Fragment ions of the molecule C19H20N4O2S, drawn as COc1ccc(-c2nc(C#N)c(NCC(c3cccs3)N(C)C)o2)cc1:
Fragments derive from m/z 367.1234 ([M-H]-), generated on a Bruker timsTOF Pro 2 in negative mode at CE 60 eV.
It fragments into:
            peak_mz  Relative intensity          Annotation
           118.0308                 210
           146.0259                 999
           160.0401                 436
           183.0465                  99
           185.0255                  76
           198.0316                 175          C10H4N3O2-
CCS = 197.5
